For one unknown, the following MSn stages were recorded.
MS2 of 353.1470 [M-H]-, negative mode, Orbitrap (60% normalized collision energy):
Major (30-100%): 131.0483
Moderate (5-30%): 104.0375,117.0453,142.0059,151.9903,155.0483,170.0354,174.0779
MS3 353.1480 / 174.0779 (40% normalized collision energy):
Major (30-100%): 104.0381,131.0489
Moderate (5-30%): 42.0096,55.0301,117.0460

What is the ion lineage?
C16H17N8O2-, minus C8H9N3O2 gives C8H8N5-
What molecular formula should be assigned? C16H18N8O2
Proposed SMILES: c1(-c2cccc(NC(=O)c3cn(CC4(C)COC4)nn3)c2)nnnn1C
